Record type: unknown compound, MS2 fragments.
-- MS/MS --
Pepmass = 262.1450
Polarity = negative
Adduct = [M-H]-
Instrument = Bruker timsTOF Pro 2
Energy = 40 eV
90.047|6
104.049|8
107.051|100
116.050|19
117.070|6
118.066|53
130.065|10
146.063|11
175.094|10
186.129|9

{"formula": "C15H21NO3", "smiles": "c1cc(CN2CC(C)CC(C(=O)O)C2)ccc1CO", "name": "1-{[4-(hydroxymethyl)phenyl]methyl}-5-methylpiperidine-3-carboxylic acid"}
